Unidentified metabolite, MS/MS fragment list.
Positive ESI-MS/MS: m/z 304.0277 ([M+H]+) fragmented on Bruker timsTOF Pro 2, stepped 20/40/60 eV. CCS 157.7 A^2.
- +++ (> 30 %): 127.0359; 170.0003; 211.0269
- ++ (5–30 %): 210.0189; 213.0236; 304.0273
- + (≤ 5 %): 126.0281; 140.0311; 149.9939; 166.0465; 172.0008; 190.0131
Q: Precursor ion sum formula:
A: C12H12F2NO2S2+
Q: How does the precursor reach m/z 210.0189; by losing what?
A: C2H6O2S
Q: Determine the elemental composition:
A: C12H11F2NO2S2
Q: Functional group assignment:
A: benzene ring; thiazole; aryl fluoride
Q: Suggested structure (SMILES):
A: CCS(=O)(=O)Cc1nc(-c2c(F)cccc2F)cs1
Q: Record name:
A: 4-(2,6-difluorophenyl)-2-[(ethanesulfonyl)methyl]-1,3-thiazole
